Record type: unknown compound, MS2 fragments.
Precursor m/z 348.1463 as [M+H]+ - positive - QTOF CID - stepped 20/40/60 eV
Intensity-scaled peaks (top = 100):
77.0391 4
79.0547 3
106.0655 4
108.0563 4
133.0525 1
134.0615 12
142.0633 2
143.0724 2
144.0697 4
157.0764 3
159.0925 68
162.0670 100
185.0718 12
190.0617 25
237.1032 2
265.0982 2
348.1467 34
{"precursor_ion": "C19H18N5O2+", "formula": "C19H17N5O2", "smiles": "Cc1[nH]c2ccnn2c(=O)c1CC(=O)Nc1ccc(C)c2ncccc12"}
